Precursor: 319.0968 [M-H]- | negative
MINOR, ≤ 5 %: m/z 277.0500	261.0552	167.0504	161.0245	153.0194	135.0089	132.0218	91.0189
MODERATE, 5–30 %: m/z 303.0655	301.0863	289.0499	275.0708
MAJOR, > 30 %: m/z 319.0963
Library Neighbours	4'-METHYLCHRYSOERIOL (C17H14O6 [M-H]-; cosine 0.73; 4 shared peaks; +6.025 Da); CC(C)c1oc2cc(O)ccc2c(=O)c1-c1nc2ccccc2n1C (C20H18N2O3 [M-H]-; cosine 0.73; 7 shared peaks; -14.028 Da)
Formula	C20H16O4
Smiles	c1cc2c(=O)c(-c3ccc4c(c3)C=CC(C)(C)O4)coc2cc1O
Name	Corylin
Main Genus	Cullen
Instrument	Orbitrap ID-X
Collision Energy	stepped or merged NCE 20/60
